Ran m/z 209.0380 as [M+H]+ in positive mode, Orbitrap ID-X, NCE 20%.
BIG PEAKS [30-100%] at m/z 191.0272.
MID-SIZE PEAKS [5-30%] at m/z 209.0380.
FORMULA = C9H8N2O2S
SMILES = Cc1nc(-c2c[nH]cc2C(=O)O)cs1
